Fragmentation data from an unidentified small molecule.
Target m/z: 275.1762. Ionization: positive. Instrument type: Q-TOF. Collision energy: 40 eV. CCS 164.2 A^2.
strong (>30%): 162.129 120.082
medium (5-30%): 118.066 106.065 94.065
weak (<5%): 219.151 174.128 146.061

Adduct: [M+H]+
Formula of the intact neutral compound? C16H22N2O2
Molecule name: N-[2-(5-methyl-2,3,4,5-tetrahydro-1H-1-benzazepin-1-yl)-2-oxoethyl]propanamide
Structural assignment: CCC(=O)NCC(=O)N1CCCC(C)c2ccccc21
